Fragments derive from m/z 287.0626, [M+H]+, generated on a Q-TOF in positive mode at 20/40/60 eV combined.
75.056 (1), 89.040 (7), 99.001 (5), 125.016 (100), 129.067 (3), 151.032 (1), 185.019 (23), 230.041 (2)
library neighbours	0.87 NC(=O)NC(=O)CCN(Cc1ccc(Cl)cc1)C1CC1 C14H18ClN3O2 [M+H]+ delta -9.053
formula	C12H15ClN2O2S
name	1-(2-{[(2-chlorophenyl)methyl]sulfanyl}propanoyl)-3-methylurea
smiles	CNC(=O)NC(=O)C(C)SCc1ccccc1Cl
